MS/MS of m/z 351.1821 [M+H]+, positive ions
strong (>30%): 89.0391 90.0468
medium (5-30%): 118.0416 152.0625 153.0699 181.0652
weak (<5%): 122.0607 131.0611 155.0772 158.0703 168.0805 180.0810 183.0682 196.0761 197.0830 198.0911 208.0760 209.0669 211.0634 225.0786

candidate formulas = C13H22N10S (-0.4 ppm), C20H22N4O2 (+1.6 ppm), C18H21F3N4 (+8.5 ppm); 48 CHNOPSFCl formulas within 10 ppm
formula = C20H22N4O2
fragments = 180.0810 C13H10N+, 90.0468 C7H6+, 89.0391 C7H5+
groups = amide; phenol; benzene ring
smiles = CC(C)(C)c1ccc(O)c(NC(=O)c2cccc(Cn3cncn3)c2)c1
instrument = Bruker timsTOF Pro 2
collision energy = 60 eV
ccs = 199.9
